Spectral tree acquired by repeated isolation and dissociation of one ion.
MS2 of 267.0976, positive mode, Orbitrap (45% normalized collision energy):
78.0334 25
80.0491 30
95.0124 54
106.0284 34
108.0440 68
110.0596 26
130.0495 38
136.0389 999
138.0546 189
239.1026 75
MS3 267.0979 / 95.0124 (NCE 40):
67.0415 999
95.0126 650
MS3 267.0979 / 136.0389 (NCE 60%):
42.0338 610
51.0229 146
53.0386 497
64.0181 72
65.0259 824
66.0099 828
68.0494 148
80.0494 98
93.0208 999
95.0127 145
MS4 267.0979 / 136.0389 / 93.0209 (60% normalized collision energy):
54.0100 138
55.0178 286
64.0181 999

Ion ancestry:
C12H15N2O5+, minus C7H12N2O3 gives C5H3O2+
C12H15N2O5+, minus C5H9NO3 gives C7H6NO2+, minus C2H3O gives C5H3NO+
ADDUCT: [M+H]+
FORMULA: C12H14N2O5
SMILES: O1CCN(C(=O)c2ccc(OC)nc2)CC1C(=O)O
